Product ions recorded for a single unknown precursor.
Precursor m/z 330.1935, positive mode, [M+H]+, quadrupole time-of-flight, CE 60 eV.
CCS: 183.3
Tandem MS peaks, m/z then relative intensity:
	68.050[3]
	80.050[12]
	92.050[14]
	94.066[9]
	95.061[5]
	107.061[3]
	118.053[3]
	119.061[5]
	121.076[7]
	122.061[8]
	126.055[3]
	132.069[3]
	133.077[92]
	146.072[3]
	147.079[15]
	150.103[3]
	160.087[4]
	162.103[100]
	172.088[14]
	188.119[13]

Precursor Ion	C17H24N5O2+
Formula	C17H23N5O2
Smiles	CNC(=O)C1CC(=O)N(C2CN(c3cc(C)nc(C4CC4)n3)C2)C1
